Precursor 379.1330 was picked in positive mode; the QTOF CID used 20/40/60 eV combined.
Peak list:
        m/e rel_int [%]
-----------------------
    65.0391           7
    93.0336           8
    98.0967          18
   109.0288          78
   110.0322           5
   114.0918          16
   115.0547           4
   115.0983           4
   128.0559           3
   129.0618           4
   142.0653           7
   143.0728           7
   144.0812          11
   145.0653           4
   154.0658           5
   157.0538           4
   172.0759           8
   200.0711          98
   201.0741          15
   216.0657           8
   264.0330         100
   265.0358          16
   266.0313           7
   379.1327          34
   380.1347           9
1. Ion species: [M+H]+
2. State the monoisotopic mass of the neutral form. 378.1249
3. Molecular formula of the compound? C18H22N2O5S
4. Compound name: N-{4-[(2,6-dimethylmorpholin-4-yl)sulfonyl]phenyl}-5-methylfuran-2-carboxamide
5. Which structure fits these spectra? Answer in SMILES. Cc1ccc(C(=O)Nc2ccc(S(=O)(=O)N3CC(C)OC(C)C3)cc2)o1
